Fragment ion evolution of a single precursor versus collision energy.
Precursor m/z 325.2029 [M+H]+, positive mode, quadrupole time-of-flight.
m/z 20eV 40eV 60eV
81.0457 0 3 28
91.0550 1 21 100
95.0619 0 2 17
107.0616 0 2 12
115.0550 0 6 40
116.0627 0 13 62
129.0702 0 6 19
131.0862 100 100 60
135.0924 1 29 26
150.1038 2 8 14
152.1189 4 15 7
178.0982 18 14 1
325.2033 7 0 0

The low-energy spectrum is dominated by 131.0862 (C10H11+), the high-energy spectrum by 91.0550 (C7H7+).
Peak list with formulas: 178.0982 C9H12N3O+, 152.1189 C8H14N3+, 150.1038 C8H12N3+, 135.0924 C8H11N2+, 131.0862 C10H11+, 129.0702 C10H9+, 116.0627 C9H8+, 115.0550 C9H7+. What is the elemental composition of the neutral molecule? C19H24N4O. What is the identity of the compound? N-[(4-cyclopropylphenyl)methyl]-4-(1H-pyrazol-5-yl)piperidine-1-carboxamide. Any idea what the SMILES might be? O=C(NCc1ccc(C2CC2)cc1)N1CCC(c2ccn[nH]2)CC1.
